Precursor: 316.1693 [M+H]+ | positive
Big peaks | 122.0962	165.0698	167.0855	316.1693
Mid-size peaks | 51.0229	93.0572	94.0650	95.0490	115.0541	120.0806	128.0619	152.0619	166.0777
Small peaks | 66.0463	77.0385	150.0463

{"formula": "C22H21NO", "precursor_ion": "C22H22NO+", "groups": "amide; benzene ring", "smiles": "CCN(C(=O)Cc1ccc(-c2ccccc2)cc1)c1ccccc1", "instrument": "Orbitrap ID-X, MSn scans merged into one pseudo-MS2", "collision_energy": "stepped or merged NCE 20/40/45/60"}
